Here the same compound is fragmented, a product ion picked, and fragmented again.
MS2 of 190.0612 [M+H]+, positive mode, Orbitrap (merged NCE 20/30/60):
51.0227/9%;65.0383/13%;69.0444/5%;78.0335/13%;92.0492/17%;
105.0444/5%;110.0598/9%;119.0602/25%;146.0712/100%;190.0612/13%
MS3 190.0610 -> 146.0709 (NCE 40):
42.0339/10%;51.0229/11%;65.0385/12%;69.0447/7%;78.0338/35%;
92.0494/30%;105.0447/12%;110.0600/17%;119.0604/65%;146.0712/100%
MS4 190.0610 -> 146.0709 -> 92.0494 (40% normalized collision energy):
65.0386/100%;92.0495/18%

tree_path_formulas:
C9H8N3O2+ -(CO2)-> C8H8N3+ -(C2H2N2)-> C6H6N+
formula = C9H7N3O2
smiles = O=C(O)c1ccc(-n2ccnc2)cn1
